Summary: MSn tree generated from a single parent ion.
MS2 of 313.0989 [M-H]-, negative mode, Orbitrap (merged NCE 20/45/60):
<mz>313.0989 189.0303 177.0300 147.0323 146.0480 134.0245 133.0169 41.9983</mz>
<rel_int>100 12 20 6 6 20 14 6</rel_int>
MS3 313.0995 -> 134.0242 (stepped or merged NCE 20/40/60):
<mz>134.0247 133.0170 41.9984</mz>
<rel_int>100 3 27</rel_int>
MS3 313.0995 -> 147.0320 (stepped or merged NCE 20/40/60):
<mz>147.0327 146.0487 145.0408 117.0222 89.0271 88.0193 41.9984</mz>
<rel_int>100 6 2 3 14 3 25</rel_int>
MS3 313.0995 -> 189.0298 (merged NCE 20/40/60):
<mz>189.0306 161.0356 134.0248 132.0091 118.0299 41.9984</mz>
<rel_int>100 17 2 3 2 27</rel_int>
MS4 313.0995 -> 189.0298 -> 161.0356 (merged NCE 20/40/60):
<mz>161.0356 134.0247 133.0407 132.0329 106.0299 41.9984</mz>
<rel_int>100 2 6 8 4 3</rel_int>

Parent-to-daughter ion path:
C17H14FN2O3- -(C10H10FNO)-> C7H4NO2-
C17H14FN2O3- -(C8H9F)-> C9H5N2O3- -(CO)-> C8H5N2O2-
What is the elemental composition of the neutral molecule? C17H15FN2O3. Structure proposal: c1(C(=O)NCC(C)c2cccc(F)c2)cccc2[nH]c(=O)oc12.
